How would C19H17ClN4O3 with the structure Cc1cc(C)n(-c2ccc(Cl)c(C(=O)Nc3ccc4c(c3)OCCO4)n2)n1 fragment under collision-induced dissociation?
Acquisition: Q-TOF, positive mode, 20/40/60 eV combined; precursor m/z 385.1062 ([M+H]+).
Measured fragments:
{"peaks": {"107.013": [6, "C6H3O2+"], "156.056": [3, "C9H6N3+"], "170.072": [17, "C10H8N3+"], "171.080": 100, "206.048": [36, "C10H9ClN3+"], "234.043": [16, "C11H9ClN3O+"], "367.096": [24, "C19H16ClN4O2+"], "385.107": [70, "C19H18ClN4O3+"]}}
